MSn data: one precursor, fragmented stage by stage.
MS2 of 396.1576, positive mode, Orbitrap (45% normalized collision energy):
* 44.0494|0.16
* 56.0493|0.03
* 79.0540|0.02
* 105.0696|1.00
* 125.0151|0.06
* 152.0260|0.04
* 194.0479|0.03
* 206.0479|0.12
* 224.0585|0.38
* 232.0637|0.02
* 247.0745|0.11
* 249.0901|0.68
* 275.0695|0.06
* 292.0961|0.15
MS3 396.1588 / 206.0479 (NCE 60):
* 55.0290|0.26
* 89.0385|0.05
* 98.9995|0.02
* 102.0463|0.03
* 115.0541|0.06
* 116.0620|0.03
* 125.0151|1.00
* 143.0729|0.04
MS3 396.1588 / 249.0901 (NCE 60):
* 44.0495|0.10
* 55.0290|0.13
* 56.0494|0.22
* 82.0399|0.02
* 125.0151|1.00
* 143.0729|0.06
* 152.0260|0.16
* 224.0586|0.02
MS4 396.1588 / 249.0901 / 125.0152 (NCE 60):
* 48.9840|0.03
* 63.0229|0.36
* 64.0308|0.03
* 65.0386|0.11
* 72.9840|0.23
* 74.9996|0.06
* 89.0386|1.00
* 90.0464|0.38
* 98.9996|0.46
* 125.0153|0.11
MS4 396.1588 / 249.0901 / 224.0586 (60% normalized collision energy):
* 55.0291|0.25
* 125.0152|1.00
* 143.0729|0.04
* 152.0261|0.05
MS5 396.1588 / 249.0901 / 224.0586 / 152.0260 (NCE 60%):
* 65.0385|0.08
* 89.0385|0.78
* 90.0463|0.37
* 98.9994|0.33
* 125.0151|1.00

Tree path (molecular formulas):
C21H23ClN5O+, minus C11H14N2O gives C10H9ClN3+
C21H23ClN5O+, minus C9H9NO gives C12H14ClN4+, minus C5H8N4 gives C7H6Cl+
{"adduct": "[M+H]+", "formula": "C21H22ClN5O", "smiles": "CC(NC(=O)N1CCn2c(Cc3ccccc3Cl)nnc2C1)c1ccccc1"}
